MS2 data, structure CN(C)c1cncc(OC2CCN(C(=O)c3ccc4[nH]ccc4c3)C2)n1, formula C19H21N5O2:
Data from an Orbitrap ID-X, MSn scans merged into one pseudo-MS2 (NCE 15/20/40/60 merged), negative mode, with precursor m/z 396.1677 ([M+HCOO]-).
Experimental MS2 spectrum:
350.162 100 C19H20N5O2-
138.067 80 C6H8N3O-
211.087 68 C13H11N2O-
115.043 26 C8H5N-
44.998 12
123.044 11 C5H5N3O-
95.025 7 C4H3N2O-
116.051 7 C8H6N-
61.988 7
143.038 5 C9H5NO-
